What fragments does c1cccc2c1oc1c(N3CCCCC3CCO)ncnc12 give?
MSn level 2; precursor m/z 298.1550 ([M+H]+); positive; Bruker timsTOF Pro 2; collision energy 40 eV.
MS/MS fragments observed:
298.1557:79 280.1450:12 268.1453:23 238.0987:8 224.0831:10 212.0822:15 198.0669:74 186.0667:100 185.0602:21 170.0480:13 159.0557:9 95.0858:9
